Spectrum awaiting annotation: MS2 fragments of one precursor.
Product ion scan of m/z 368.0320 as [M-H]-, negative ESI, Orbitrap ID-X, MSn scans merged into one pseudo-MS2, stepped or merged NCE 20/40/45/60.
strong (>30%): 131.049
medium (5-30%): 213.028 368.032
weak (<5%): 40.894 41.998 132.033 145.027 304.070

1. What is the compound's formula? C15H10F3N3O3S
2. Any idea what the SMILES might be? NS(=O)(=O)c1ccc(-c2noc(-c3ccc(C(F)(F)F)cc3)n2)cc1
